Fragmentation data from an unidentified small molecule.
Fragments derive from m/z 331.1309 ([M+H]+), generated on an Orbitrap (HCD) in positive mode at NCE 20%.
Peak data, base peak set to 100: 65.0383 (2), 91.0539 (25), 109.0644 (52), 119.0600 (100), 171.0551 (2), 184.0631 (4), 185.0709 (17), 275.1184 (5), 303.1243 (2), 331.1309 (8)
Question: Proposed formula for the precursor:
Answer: C18H15N6O+
Question: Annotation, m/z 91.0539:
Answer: C7H7+
Question: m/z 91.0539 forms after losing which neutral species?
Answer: C11H8N6O
Question: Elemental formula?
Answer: C18H14N6O
Question: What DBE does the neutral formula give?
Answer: 15
Question: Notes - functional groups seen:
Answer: amide, benzene ring, pyridine
Question: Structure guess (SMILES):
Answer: Cc1ccc(-n2nnc(C(=O)Nc3cccc4ncccc34)n2)cc1
